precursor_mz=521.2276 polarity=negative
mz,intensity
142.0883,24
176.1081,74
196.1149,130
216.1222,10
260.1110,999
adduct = [2M-H]-
formula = C12H17F2NO3
smiles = FC1(F)CC(C(=O)N2CCCC(C)C2C(=O)O)C1
instrument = Bruker timsTOF Pro 2
collision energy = stepped 20/40/60 eV
ccs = 216.3
